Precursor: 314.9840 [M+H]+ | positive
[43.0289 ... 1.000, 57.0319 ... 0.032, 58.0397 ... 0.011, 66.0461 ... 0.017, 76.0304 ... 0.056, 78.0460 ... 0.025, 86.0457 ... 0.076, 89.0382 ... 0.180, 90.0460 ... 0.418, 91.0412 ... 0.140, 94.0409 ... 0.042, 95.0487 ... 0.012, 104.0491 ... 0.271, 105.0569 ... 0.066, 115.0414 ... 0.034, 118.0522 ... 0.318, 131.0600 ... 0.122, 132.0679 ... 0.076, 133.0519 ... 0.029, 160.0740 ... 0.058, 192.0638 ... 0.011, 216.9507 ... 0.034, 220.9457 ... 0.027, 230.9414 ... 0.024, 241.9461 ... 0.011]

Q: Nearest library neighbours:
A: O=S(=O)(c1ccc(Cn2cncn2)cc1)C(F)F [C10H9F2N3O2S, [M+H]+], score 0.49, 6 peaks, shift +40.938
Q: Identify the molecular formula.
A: C8H7IN6
Q: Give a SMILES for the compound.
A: n1nc(N)n(N=Cc2cccc(I)c2)n1
Q: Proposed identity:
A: N-(5-amino-1H-tetraazol-1-yl)-N-(3-iodobenzylidene)amine
Q: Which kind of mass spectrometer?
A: Orbitrap ID-X
Q: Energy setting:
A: NCE 60
